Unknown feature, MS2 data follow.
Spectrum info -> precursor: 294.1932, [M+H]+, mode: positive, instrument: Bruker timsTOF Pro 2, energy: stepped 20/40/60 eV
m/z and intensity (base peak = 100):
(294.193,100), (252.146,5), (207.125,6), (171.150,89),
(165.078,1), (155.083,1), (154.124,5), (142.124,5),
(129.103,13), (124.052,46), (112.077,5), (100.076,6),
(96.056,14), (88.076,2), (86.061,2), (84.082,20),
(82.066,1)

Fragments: 171.150 C9H19N2O+, 129.103 C6H13N2O+, 124.052 C5H6N3O+, 96.056 C4H6N3+, 84.082 C5H10N+
Diagnostic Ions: 100.076 = methylene-morpholinium
Formula: C14H23N5O2
Smiles: Cc1n[nH]c(CC(=O)N2CC(C)C(N3CCOCC3)C2)n1
